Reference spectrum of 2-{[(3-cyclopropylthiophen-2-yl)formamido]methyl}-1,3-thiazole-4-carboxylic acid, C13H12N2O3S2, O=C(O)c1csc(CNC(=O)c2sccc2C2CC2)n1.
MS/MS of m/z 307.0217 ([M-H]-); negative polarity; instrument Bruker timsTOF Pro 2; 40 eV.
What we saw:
"222.005","100"
"190.033","40"
"113.017","38"
"112.009","31"
"71.992","31"
"111.002","30"
"70.983","28"
"123.027","27"
"247.002","11"
"148.022","5"
"151.022","5"
"188.018","4"
"178.999","4"
"194.007","4"
"66.000","4"
"97.994","3"
"130.064","3"
"160.023","3"
"222.036","3"
"99.002","2"
